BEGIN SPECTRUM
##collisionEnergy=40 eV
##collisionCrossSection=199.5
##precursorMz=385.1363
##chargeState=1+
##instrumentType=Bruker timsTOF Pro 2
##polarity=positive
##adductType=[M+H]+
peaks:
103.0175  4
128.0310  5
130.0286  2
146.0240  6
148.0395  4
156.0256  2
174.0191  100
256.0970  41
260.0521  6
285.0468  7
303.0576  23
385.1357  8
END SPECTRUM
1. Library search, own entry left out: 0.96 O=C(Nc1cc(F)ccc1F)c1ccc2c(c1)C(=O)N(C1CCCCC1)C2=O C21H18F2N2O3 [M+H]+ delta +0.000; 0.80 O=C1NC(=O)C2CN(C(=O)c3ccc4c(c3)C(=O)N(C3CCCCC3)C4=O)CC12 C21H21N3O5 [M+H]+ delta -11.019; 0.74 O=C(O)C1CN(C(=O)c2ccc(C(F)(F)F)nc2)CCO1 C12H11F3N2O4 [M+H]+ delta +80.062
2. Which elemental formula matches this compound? C21H18F2N2O3
3. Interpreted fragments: 303.0576 C15H9F2N2O3+, 285.0468 C15H7F2N2O2+, 260.0521 C14H8F2NO2+, 256.0970 C15H14NO3+, 174.0191 C9H4NO3+
4. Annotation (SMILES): O=C(Nc1ccc(F)cc1F)c1ccc2c(c1)C(=O)N(C1CCCCC1)C2=O
